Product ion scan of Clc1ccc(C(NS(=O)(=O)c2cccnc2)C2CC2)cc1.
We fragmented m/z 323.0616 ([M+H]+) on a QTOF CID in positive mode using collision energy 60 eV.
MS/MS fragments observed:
79.042:999[C5H5N+] 115.055:616[C9H7+] 125.016:568[C7H6Cl+] 127.055:285[C10H7+] 128.063:632[C10H8+] 129.070:935[C10H9+] 130.078:536[C10H10+] 159.023:204
